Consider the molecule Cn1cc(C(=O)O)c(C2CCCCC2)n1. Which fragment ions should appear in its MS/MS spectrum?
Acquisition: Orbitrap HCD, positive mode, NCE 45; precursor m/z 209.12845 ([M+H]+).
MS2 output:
# over 30%
127.05000 [C5H7N2O2+] / 55.05407 [C4H7+]
# 5 to 30%
209.12840 [C11H17N2O2+] / 109.03946 [C5H5N2O+] / 83.08527 [C6H11+] / 83.06012 [C4H7N2+]
# up to 5%
139.04994 [C6H7N2O2+] / 56.04933
